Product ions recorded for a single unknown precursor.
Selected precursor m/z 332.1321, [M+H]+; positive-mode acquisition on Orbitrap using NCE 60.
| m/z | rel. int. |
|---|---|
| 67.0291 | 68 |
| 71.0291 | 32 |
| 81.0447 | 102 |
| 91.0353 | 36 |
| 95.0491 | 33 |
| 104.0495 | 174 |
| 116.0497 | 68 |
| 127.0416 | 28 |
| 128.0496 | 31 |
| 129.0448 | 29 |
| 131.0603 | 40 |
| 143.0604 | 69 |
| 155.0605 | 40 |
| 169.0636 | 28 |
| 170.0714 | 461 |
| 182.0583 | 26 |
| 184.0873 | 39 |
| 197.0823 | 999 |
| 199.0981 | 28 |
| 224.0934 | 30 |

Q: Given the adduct [M+H]+, what is the neutral mass? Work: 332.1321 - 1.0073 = 331.1248 Da.
formula_candidates=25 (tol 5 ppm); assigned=C16H15F2N5O; error=+1.1 ppm; rdbe=11
Top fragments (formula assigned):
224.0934 C12H10N5+, loss of C4H6F2O
197.0823 C11H9N4+, loss of C5H7F2NO
91.0353 C4H5F2+, loss of C12H11N5O
71.0291 C4H4F+, loss of C12H12FN5O
Cleavage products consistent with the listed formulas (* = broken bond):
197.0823 *c1[nH]nc2c1c(-c1ccccc1)nn2C
91.0353 *C1CC1C(F)F
Structure: Cn1nc(-c2ccccc2)c2c(NC(=O)C3CC3C(F)F)[nH]nc21 (C16H15F2N5O).
